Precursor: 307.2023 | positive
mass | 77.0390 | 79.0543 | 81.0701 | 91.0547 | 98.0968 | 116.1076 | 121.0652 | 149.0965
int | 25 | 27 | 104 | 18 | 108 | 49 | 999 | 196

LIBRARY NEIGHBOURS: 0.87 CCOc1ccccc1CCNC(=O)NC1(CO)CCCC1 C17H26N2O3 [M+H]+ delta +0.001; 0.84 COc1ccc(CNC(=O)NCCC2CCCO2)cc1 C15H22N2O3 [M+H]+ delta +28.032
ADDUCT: [M+H]+
CANDIDATE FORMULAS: C14H27FN2O4 (-1.5 ppm), C17H26N2O3 (+2.2 ppm), C12H27ClN6O (+5.0 ppm), C17H29ClF2 (+8.0 ppm); 14 CHNOPSFCl formulas within 10 ppm
FORMULA: C17H26N2O3
SMILES: CCOc1ccc(CNC(=O)NCC2CCCC2O)cc1C
INSTRUMENT: Bruker timsTOF Pro 2
COLLISION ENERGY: 40 eV
CCS: 176.9
